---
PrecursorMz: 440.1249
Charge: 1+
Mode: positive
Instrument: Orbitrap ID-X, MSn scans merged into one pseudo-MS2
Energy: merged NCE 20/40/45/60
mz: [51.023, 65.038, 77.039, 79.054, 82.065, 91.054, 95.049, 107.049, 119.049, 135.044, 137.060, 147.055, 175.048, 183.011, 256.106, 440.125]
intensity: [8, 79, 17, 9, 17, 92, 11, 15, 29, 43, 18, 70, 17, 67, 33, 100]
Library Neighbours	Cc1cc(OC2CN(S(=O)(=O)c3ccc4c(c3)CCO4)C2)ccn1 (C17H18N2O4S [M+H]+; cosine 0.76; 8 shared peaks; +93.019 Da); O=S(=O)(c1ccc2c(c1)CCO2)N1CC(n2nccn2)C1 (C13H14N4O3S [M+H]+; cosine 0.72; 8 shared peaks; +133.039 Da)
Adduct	[M+H]+
Candidate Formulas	C26H21N3S2 (-0.2 ppm), C20H20F3N3O3S (-0.3 ppm), C14H19F6N3O6 (-0.4 ppm), C15H18FN9O4S (-2.3 ppm), C15H23FN3O9P (+4.6 ppm); 125 CHNOPSFCl formulas within 5 ppm
Formula	C20H20F3N3O3S
Precursor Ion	C20H21F3N3O3S+
Fragments	256.106 C12H13F3N3+; 183.011 C8H7O3S+; 175.048 C7H6F3N2+; 119.049 C8H7O+; 91.054 C7H7+; 82.065 C5H8N+; 77.039 C6H5+; 65.038 C5H5+
Rdbe	11
Name	2-[1-(2,3-dihydro-1-benzofuran-5-sulfonyl)-octahydropyrrolo[2,3-c]pyrrol-5-yl]-5-(trifluoromethyl)pyridine
Smiles	c1(C(F)(F)F)ccc(N2CC3CCN(S(=O)(=O)c4ccc5c(c4)CCO5)C3C2)nc1
